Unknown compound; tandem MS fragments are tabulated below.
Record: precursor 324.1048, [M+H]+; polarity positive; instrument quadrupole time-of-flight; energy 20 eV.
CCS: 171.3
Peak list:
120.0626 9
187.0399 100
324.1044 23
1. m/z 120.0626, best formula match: C5H8F2N+
2. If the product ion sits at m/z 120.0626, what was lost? C11H8O4
3. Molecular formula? C16H15F2NO4
4. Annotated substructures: amide, alcohol, benzene ring, pyrrolidine, furan
5. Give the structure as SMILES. O=C(c1ccc(Oc2ccccc2)o1)N1CC(F)(F)CC1CO
